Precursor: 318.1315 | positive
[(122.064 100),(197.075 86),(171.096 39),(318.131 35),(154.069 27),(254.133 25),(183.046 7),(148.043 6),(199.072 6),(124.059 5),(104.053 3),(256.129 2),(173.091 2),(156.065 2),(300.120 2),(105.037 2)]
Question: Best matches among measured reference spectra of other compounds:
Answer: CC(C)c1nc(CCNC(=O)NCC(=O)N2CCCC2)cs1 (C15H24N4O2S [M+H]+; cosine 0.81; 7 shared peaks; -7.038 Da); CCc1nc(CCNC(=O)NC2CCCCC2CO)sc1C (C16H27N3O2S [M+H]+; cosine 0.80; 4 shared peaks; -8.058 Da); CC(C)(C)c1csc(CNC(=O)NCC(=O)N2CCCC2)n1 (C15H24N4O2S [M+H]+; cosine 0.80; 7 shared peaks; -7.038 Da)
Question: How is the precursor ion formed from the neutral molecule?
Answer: [M+H]+
Question: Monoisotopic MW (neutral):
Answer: 317.1232
Question: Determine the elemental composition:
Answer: C13H23N3O2S2
Question: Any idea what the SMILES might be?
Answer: C(C)(C)(C)c1nc(CNC(=O)NC(C)CS(C)=O)cs1
Question: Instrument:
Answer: Bruker timsTOF Pro 2
Question: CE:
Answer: 20 eV
Question: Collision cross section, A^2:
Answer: 172.7
